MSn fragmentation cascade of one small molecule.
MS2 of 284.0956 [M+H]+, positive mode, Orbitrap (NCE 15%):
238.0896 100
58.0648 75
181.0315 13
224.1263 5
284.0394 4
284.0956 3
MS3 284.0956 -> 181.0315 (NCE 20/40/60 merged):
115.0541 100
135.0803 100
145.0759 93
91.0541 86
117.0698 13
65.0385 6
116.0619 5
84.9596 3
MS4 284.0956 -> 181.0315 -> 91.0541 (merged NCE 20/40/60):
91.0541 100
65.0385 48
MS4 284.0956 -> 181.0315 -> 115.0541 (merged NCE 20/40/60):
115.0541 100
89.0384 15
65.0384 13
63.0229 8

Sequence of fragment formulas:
C13H18NO4S+ -(C4H9NO2)-> C9H9O2S+ -(C2H2O2S)-> C7H7+
C13H18NO4S+ -(C4H9NO2)-> C9H9O2S+ -(H2O2S)-> C9H7+
FORMULA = C13H17NO4S
SMILES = CC(C(=O)O)N(C)S(=O)(=O)c1ccc2c(c1)CCC2
